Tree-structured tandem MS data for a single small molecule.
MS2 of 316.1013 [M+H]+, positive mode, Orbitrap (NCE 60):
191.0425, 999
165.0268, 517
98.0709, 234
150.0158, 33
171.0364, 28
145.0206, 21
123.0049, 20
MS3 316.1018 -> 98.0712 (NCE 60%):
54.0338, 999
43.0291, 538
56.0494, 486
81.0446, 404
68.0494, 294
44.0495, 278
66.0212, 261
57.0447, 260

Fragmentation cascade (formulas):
C12H13F3N5O2+ -(C8H5F3N2O2)-> C4H8N3+
Which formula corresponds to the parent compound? C12H12F3N5O2
Top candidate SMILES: Cc1cc(NC(=O)C(C)n2nc(C(F)(F)F)ccc2=O)n[nH]1
